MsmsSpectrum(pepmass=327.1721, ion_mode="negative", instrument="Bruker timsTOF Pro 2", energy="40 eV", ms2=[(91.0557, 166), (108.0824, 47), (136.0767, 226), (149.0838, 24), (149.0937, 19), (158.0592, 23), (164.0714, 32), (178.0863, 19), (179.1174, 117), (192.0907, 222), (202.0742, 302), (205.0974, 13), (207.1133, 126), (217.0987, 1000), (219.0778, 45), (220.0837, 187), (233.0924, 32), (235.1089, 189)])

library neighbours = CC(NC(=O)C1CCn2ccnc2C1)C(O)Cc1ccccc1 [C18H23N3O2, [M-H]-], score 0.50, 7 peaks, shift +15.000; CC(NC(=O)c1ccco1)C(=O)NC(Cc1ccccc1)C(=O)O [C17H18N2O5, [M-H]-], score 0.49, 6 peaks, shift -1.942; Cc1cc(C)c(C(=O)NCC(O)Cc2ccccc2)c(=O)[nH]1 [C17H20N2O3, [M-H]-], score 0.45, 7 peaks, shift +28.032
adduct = [M-H]-
formula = C19H24N2O3
fragments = 217.0987 C12H13N2O2-, 202.0742 C11H10N2O2-, 136.0767 C8H10NO-
name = 2-hydroxy-N-(2-hydroxy-3-phenylpropyl)-N-methyl-6-(propan-2-yl)pyridine-4-carboxamide
smiles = CC(C)c1cc(C(=O)N(C)CC(O)Cc2ccccc2)cc(O)n1
